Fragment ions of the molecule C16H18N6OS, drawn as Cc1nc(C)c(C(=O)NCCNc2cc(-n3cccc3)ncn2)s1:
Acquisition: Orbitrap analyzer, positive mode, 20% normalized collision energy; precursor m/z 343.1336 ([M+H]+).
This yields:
343.133, 100 C16H19N6OS+
325.123, 10 C16H17N6S+
230.104, 5 C11H12N5O+
187.098, 5 C10H11N4+
183.059, 13 C8H11N2OS+
161.082, 6 C8H9N4+
140.016, 34 C6H6NOS+
